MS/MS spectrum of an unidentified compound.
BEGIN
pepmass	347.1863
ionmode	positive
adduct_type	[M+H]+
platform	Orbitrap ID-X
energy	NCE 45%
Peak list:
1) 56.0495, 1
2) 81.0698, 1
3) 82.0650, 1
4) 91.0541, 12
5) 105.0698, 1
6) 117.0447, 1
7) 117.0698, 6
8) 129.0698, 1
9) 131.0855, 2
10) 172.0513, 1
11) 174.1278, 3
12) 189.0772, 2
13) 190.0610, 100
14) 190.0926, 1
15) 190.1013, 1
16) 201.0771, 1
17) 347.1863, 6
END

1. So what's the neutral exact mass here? 346.1794
2. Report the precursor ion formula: C21H23N4O+
3. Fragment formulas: 117.0698 C9H9+, 91.0541 C7H7+
4. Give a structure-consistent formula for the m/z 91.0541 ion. C7H7+
5. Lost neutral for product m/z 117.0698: C12H14N4O
6. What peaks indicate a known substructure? 91.0541 = benzyl/tropylium
7. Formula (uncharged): C21H22N4O
8. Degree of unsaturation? 13
9. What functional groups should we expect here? amide, benzene ring, piperidine
10. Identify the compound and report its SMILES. O=C(c1ncn(-c2ccccc2)n1)N1CCC(Cc2ccccc2)CC1
